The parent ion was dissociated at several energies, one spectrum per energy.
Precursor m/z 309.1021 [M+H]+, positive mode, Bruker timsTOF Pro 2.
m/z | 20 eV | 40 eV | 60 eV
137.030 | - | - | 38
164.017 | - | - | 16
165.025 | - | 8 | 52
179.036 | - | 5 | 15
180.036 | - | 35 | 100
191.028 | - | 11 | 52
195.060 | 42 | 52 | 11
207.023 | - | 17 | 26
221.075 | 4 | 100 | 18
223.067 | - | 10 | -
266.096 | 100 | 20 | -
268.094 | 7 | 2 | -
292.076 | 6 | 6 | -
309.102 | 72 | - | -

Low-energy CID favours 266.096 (C12H16N3O2S+), whereas high-energy CID favours 180.036 (C8H8N2OS+).
Q: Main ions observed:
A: 266.096 C12H16N3O2S+, 221.075 C11H13N2OS+, 207.023 C9H7N2O2S+, 195.060 C9H11N2OS+, 191.028 C9H7N2OS+, 180.036 C8H8N2OS+, 164.017 C8H6NOS+, 137.030 C7H7NS+
Q: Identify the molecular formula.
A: C13H16N4O3S
Q: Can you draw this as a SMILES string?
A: COc1cc2nc(C)sc2cc1NC(=O)C(C)NC(N)=O
